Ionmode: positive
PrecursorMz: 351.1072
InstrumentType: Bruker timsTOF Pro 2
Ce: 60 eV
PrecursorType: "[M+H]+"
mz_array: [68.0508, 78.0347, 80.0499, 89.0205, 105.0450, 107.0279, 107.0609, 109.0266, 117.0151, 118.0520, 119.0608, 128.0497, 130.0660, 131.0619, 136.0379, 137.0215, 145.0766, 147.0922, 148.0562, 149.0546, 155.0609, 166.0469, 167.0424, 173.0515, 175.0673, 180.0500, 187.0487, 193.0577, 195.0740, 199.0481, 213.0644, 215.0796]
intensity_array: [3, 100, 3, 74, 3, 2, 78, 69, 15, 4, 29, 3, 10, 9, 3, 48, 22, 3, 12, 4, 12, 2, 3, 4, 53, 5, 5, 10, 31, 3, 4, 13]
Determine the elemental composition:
C16H13F3N4O2
SMILES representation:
FC(F)(F)C1(c2nc(-c3ccco3)no2)CCN(c2ccccn2)C1
